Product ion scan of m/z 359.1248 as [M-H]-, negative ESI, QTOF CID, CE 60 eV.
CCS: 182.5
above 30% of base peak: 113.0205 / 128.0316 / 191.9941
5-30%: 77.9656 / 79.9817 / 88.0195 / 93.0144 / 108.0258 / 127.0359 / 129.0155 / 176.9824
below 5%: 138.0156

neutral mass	360.1319
precursor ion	C16H21F2N2O3S-
fragments	191.9941 C6H4F2NO2S-, 176.9824 C6H3F2O2S-, 113.0205 C6H3F2-, 93.0144 C6H2F-, 79.9817 H2NO2S-, 77.9656 NO2S-
formula	C16H22F2N2O3S
rdbe	6
groups	amide; sulfonamide; benzene ring; aryl fluoride
smiles	CC(C)(NS(=O)(=O)c1ccc(F)c(F)c1)C(=O)NCC1CCCC1
